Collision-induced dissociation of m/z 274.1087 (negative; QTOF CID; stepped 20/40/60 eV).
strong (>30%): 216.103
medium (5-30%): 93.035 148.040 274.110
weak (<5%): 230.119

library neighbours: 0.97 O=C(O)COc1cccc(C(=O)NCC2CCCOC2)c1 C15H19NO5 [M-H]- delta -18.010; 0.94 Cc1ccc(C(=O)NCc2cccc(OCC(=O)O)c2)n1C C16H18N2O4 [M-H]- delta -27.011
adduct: [M-H]-
formula: C15H17NO4
fragments: 230.119 C14H16NO2-; 216.103 C13H14NO2-; 148.040 C8H6NO2-; 93.035 C6H5O-
neutral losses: CO2 (carbon dioxide) to 230.119
name: 2-(3-{[(cyclopent-3-en-1-yl)methyl]carbamoyl}phenoxy)acetic acid
smiles: O=C(O)COc1cccc(C(=O)NCC2CC=CC2)c1
